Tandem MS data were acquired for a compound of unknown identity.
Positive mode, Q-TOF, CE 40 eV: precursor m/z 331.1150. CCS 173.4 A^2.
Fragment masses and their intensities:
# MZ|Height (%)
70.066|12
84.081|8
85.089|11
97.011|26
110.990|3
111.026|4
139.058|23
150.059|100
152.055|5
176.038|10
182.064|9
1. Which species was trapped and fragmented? [M+H]+
2. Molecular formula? C14H22N2O3S2
3. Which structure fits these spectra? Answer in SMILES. O=S1(=O)CCN(C(=O)NCC(C)(C)c2cccs2)CC1C
